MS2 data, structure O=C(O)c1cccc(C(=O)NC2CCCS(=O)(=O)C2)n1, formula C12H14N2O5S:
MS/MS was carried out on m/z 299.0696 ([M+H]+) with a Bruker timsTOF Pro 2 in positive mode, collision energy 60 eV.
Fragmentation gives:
201.067:6[C11H9N2O2+] 177.066:4[C9H9N2O2+] 176.060:7 173.071:4 173.036:4[C9H5N2O2+] 130.055:3 122.025:43[C6H4NO2+] 121.041:7[C6H5N2O+] 107.064:6 103.030:19[C6H3N2+] 97.010:5 94.029:100[C5H4NO+] 91.054:4 91.051:4 91.041:6 87.026:4[C4H7S+] 82.067:6[C5H8N+] 81.058:8[C5H7N+] 78.033:4 70.067:3[C4H8N+]
